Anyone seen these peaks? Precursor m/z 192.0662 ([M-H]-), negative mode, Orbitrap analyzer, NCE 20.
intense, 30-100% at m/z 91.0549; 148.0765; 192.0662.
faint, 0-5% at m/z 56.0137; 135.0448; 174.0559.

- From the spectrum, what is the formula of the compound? C10H11NO3
- Annotated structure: OC(=O)CNC(=O)c1ccccc1C
- Proper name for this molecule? 2-Methylhippuric acid
